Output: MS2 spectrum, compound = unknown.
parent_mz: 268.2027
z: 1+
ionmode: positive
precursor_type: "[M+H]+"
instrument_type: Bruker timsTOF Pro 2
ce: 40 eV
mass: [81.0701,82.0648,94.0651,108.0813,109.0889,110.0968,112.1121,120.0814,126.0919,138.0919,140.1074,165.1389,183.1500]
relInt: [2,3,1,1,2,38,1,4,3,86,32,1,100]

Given [M+H]+, one obtains M = 268.2027 - 1.0073 = 267.1954 Da.
Formula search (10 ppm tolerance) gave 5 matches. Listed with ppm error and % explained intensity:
C7H25N9S +0.2 ppm, 0%
C11H26FN3O3 -1.5 ppm, 0%
C14H25N3O2 +2.8 ppm, 98%
C9H26ClN7 +6.0 ppm, 0%
C7H22FN9O +8.6 ppm, 34%
In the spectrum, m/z 183.1500 is attributed to C10H19N2O+ from C14H25N3O2, which C7H22FN9O cannot reproduce.
C14H25N3O2 accounts for the largest share of fragment intensity and is selected (+2.8 ppm, RDBE 4).
Can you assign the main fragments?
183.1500 C10H19N2O+, loss of C4H7NO
140.1074 C8H14NO+, loss of C6H12N2O
138.0919 C8H12NO+, loss of C6H14N2O
120.0814 C8H10N+, loss of C6H16N2O2
110.0968 C7H12N+, loss of C7H14N2O2
82.0648 C5H8N+, loss of C9H18N2O2
Substructures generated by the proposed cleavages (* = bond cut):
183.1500 *C(C)N1CCC(C(=O)NCC)CC1
110.0968 *C1CCN(C(*)C)CC1
82.0648 *C1CCN(*)CC1
Result: N-ethyl-1-{1-[(prop-2-en-1-yl)carbamoyl]ethyl}piperidine-4-carboxamide | C14H25N3O2 | C=CCNC(=O)C(C)N1CCC(C(=O)NCC)CC1
